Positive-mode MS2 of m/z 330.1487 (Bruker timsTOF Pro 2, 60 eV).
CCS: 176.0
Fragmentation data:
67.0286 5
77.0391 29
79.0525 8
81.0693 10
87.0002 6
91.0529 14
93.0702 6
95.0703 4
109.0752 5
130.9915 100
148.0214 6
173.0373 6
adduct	[M+H]+
candidate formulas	C14H23N3O4S (+1.5 ppm), C17H20ClN5 (+2.1 ppm), C12H25F2N3OS2 (+2.2 ppm), C14H26ClF2NOS (+6.8 ppm), C12H22F3N3O2S (+8.9 ppm); 47 CHNOPSFCl formulas within 10 ppm
formula	C14H23N3O4S
fragments	130.9915 C3H3N2O2S+; 91.0529 C7H7+; 77.0391 C6H5+
smiles	CC(C)n1cnc(S(=O)(=O)NC2CC(O)C23CCOCC3)c1
